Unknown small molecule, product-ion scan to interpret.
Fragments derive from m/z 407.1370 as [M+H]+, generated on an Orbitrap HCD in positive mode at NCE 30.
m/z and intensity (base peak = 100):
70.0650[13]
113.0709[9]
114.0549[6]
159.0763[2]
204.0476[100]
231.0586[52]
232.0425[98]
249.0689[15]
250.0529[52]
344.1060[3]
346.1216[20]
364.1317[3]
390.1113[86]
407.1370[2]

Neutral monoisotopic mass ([M+H]+): 407.1370 - 1.0073 = 406.1297 Da
Entry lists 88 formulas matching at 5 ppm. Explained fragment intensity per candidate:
C11H19FN10O4S +0.4 ppm, 76%
C12H23N8O4PS -0.8 ppm, 95%
C17H25F2N2O3PS +1.4 ppm, 76%
C18H22N4O5S -3.4 ppm, 100%
C18H22N4O5S explains the most fragment signal, so it is taken as the formula (-3.4 ppm, 10 rings plus double bonds).
Subformula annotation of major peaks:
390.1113 C18H20N3O5S+, loss of ammonia (H3N)
346.1216 C17H20N3O3S+, loss of CH3NO2
249.0689 C12H13N2O2S+, loss of C6H10N2O3
232.0425 C12H10NO2S+, loss of C6H13N3O3
231.0586 C12H11N2OS+, loss of C6H12N2O4
204.0476 C11H10NOS+, loss of C7H13N3O4
70.0650 C4H8N+, loss of C14H15N3O5S
These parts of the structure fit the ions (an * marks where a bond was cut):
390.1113 *C(=O)NCCCC(NC(=O)Cc1csc(-c2ccccc2OC)n1)C(=O)O
249.0689 *NC(=O)Cc1csc(-c2ccccc2OC)n1
232.0425 *C(=O)Cc1csc(-c2ccccc2OC)n1
204.0476 *Cc1csc(-c2ccccc2OC)n1
Formula C18H22N4O5S - structure c1(OC)ccccc1-c1nc(CC(=O)NC(CCCNC(N)=O)C(=O)O)cs1.
Stereo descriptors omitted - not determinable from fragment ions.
